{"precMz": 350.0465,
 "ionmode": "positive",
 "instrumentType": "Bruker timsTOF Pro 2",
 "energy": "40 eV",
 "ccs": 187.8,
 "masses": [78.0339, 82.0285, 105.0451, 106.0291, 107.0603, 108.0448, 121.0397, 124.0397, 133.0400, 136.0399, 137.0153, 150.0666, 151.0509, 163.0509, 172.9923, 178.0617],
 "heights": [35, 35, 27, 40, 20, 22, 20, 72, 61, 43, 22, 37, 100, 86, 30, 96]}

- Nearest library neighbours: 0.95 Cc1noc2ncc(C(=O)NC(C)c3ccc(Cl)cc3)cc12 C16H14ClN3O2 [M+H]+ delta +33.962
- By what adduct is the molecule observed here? [M+H]+
- Theoretical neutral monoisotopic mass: 349.0385
- Candidate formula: C16H13Cl2N3O2
- Loss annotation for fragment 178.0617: C8H6Cl2
- SMILES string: c1(C)noc2ncc(C(=O)NC(C)c3ccc(Cl)c(Cl)c3)cc12
